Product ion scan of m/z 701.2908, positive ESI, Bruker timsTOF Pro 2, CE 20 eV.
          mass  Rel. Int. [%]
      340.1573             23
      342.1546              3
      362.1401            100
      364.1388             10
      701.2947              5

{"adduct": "[2M+Na]+", "formula": "C17H25NO4S", "precursor_ion": "C34H50N2NaO8S2+"}
